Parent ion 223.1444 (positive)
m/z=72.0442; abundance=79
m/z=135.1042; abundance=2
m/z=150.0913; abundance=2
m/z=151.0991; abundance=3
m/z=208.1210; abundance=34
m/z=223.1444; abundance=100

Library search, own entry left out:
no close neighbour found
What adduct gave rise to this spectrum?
[M]+
Write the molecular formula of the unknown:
C12H19N2O2+
Which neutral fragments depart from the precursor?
CH3 (a methyl radical) to 208.1210
Identify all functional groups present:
quaternary ammonium; carbamate; benzene ring
Putative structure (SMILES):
CN(C)C(=O)Oc1cccc([N+](C)(C)C)c1
So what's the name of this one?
Neostigmine
Instrument:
Orbitrap ID-X
Which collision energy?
NCE 20/45/60 merged
